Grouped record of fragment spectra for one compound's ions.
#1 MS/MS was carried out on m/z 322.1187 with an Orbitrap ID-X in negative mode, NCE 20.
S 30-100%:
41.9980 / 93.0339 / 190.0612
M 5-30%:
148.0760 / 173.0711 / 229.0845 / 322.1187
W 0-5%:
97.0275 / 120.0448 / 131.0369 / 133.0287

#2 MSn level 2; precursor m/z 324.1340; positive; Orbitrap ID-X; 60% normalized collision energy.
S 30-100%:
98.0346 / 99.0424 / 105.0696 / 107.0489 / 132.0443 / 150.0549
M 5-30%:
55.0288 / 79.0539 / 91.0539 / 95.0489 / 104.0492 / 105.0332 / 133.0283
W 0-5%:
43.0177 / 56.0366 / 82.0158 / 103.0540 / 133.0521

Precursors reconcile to 323.1260 from 322.1187 as [M-H]-; 323.1267 from 324.1340 as [M+H]+.
Molecular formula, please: C18H17N3O3. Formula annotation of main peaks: from the [M-H]- precursor, 229.0845 C12H11N3O2-, 190.0612 C9H8N3O2-, 148.0760 C9H10NO-, 93.0339 C6H5O-, 41.9980 CNO-. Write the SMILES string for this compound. O=C(CCc1ccccc1)Nc1nnc(COc2ccccc2)o1.
